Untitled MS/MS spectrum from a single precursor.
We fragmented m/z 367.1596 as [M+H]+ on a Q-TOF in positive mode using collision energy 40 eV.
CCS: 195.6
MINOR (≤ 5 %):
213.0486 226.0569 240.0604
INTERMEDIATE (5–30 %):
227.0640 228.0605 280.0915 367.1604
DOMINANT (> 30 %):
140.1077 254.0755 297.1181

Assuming [M+H]+, what neutral mass results? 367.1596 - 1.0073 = 366.1523 Da.
Formula: C20H22N4OS, +2.4 ppm, RDBE 12 (one of 82 candidates at 10 ppm).
Fragment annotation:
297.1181 C16H17N4S+, loss of C4H6O
280.0915 C16H14N3S+, loss of C4H9NO
254.0755 C14H12N3S+, loss of C6H11NO
228.0605 C12H10N3S+, loss of C8H13NO
213.0486 C12H9N2S+, loss of C8H14N2O
140.1077 C8H14NO+, loss of C12H9N3S
Fragment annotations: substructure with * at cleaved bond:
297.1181 *N1CCN(c2ncnc3sc(-c4ccccc4)cc23)CC1
280.0915 *CCN(CC*)c1ncnc2sc(-c3ccccc3)cc12
228.0605 *N(*)c1ncnc2sc(-c3ccccc3)cc12
213.0486 *c1ncnc2sc(-c3ccccc3)cc12
Verdict: 2-methyl-1-(4-{6-phenylthieno[2,3-d]pyrimidin-4-yl}piperazin-1-yl)propan-1-one, formula C20H22N4OS, SMILES CC(C)C(=O)N1CCN(c2ncnc3sc(-c4ccccc4)cc23)CC1.
